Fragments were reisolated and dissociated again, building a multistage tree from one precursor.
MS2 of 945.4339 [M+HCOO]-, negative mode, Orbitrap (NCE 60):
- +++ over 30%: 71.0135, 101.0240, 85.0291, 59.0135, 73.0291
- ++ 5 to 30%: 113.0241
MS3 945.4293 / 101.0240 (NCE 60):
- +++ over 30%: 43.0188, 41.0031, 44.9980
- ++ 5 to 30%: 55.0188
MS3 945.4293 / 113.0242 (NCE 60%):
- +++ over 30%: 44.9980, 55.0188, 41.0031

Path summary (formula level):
C45H69O21-, minus C41H64O18 gives C4H5O3-
C45H69O21-, minus C40H64O18 gives C5H5O3-
FORMULA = C44H68O19
NP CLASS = Terpenoids; Steroids; Cardenolides
SMILES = COC1CC(OC2CCC3(C)C(CCC4C3CCC3(C)C(C5=CC(=O)OC5)C(OC(C)=O)CC43O)C2)OC(C)C1OC1OC(COC2OC(CO)C(O)C(O)C2O)C(O)C(O)C1O
NAME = challenge-055
